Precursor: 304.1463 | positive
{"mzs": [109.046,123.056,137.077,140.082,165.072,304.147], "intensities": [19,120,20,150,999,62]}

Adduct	[M+H]+
Formula	C16H18FN3O2
Precursor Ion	C16H19FN3O2+
Fragments	165.072 C10H10FO+
Groups	amide, benzene ring, pyrazole, aryl fluoride
Name	N-(8-fluoro-2,3,4,5-tetrahydro-1-benzoxepin-5-yl)-3-(1H-pyrazol-1-yl)propanamide
Smiles	O=C(CCn1cccn1)NC1CCCOc2cc(F)ccc21
Instrument	Bruker timsTOF Pro 2
Collision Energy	20 eV
Ccs	173.6
